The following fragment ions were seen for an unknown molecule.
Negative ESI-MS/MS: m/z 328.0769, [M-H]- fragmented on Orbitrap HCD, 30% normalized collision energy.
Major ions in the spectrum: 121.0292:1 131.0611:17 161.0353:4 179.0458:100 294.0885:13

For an [M-H]- ion, the uncharged species has mass 328.0769 + 1.0073 = 329.0842 Da.
Candidate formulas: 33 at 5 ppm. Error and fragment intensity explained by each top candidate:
C11H18F3N3OS2 -0.5 ppm, 83%
C13H16FN3O4S -1.2 ppm, 100%
C16H15N3O3S +2.3 ppm, 100%
C14H17F2N3S2 +3.0 ppm, 86%
Tie-break: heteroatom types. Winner C16H15N3O3S (+2.3 ppm, RDBE 11); runner-up C13H16FN3O4S needs more element kinds.
Main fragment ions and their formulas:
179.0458 C8H7N2O3-, loss of C8H7NS
161.0353 C8H5N2O2-, loss of C8H9NOS
Substructure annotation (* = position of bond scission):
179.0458 *NNC(=O)c1ccc2c(c1)OCO2
Pretty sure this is Cc1cccc(NC(=S)NNC(=O)c2ccc3c(c2)OCO3)c1 - formula checks out as C16H15N3O3S.
